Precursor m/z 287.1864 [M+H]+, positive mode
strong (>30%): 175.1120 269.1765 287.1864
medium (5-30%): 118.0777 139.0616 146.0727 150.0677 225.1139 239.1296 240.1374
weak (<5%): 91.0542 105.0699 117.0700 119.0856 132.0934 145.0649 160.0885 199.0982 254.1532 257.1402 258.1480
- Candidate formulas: C16H30S2 (+0.8 ppm), C16H22N4O (-0.8 ppm), C8H24ClFN8 (-1.8 ppm), C11H22F4N4 (+3.7 ppm), C15H26O5 (+3.8 ppm); 7 CHNOPSFCl formulas within 5 ppm
- Write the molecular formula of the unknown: C16H22N4O
- Determine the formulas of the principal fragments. 269.1765 C16H21N4+, 175.1120 C12H15O+, 146.0727 C10H10O+
- Index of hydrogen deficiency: 8
- Propose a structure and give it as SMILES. CCC(C)(C)c1ccc(C(=O)Nc2nc(C)n(C)n2)cc1
- Which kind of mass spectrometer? Orbitrap ID-X
- Which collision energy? merged NCE 20/45/60
